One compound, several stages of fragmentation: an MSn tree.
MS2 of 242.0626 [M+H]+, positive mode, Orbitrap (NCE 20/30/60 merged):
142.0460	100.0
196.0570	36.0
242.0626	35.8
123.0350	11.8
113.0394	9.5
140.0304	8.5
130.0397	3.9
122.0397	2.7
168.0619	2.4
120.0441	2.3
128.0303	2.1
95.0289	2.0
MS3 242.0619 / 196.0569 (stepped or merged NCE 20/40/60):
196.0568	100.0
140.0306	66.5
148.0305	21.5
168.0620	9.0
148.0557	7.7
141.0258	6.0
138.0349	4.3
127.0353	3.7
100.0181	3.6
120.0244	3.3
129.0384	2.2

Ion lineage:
C11H10F2NO3+, minus CH2O2 gives C10H8F2NO+
Based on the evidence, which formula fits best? C11H9F2NO3
What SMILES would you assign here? O=C(O)C1CC(=O)N(c2c(F)cccc2F)C1
